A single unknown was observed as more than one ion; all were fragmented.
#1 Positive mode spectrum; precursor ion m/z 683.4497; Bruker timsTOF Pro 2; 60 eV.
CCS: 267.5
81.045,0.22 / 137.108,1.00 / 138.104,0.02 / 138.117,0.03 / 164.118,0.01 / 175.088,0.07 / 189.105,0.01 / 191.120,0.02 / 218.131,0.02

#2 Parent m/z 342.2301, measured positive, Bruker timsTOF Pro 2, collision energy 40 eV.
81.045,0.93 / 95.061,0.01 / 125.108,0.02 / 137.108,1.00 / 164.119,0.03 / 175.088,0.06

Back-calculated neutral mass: 341.2212 from 683.4497 as [2M+H]+, 341.2228 from 342.2301 as [M+H]+.
Formula: C19H27N5O
Note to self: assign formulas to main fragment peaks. from the [M+H]+ precursor, 175.088 C10H11N2O+, 137.108 C8H13N2+, 81.045 C4H5N2+
SMILES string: CC(C)Cn1cc(CNCC2CC(=O)N(C)C2c2cccnc2)cn1
